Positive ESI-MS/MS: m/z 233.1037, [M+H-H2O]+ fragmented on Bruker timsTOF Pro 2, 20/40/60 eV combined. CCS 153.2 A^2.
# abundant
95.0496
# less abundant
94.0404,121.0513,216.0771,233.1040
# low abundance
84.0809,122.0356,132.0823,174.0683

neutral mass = 250.1066
precursor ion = C11H13N4O2+
fragments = 216.0771 C11H10N3O2+, 121.0513 C5H5N4+, 95.0496 C6H7O+, 94.0404 C4H4N3+
neutral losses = H3N (ammonia) to 216.0771
formula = C11H14N4O3
rdbe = 7
groups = carboxylic acid; amide
smiles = Nc1nccnc1C(=O)NC1CCCC1C(=O)O
